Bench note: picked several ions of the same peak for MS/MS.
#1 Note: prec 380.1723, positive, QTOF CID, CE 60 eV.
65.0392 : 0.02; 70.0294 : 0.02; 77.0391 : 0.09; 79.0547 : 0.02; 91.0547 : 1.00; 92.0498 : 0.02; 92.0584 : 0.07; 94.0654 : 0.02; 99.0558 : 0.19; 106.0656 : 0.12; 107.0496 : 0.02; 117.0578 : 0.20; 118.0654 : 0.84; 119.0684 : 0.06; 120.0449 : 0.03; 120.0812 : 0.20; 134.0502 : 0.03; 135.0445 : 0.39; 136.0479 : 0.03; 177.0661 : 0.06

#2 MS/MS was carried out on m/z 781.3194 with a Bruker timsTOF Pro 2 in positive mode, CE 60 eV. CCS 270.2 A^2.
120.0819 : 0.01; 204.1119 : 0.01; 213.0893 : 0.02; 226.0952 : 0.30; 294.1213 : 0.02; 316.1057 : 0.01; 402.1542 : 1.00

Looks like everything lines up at 379.1650 from 380.1723 as [M+H]+, 379.1651 from 781.3194 as [2M+Na]+ neutral.
formula: C20H21N5O3
fragments: from the [M+H]+ precursor, 120.0812 C8H10N+; 118.0654 C8H8N+; 117.0578 C8H7N+; 99.0558 C4H7N2O+; 91.0547 C7H7+
smiles: COc1ccccc1-c1nnc(CNc2ccccc2CN2CCNC2=O)o1
name: 1-{[2-({[5-(2-methoxyphenyl)-1,3,4-oxadiazol-2-yl]methyl}amino)phenyl]methyl}imidazolidin-2-one
